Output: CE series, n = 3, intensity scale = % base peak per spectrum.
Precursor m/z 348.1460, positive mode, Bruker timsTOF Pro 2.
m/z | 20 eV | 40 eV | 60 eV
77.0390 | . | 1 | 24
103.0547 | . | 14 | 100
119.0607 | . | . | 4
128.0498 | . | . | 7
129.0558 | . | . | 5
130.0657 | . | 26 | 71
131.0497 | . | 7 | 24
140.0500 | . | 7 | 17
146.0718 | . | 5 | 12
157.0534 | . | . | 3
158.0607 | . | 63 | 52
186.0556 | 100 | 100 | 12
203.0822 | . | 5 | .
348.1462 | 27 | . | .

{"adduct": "[M+H]+", "fragments": "186.0556 C11H8NO2+; 158.0607 C10H8NO+; 146.0718 C8H8N3+; 140.0500 C10H6N+; 130.0657 C9H8N+; 77.0390 C6H5+", "formula": "C19H17N5O2", "smiles": "C(CNC(=O)c1ccc(-c2ccco2)nc1C)Nc1ncccc1C#N"}
